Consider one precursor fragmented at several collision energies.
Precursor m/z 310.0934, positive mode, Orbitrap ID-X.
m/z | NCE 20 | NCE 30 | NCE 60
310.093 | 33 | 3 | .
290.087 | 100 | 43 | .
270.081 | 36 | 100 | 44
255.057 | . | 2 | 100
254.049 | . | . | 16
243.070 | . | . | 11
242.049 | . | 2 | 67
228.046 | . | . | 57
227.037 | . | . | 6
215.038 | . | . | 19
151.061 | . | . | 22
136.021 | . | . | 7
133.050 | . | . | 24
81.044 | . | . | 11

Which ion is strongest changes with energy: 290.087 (C13H13FN5S+) at the low end, 255.057 (C12H9N5S+) at the high end.
Ion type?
[M+H]+
Which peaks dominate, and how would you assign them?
290.087 C13H13FN5S+; 270.081 C13H12N5S+; 255.057 C12H9N5S+; 254.049 C12H8N5S+; 243.070 C12H11N4S+; 242.049 C11H8N5S+; 228.046 C11H8N4S+; 215.038 C10H7N4S+
Write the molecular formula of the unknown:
C13H13F2N5S
Structure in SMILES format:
CCc1cc2c(Nc3cnn(C)c3C(F)F)ncnc2s1
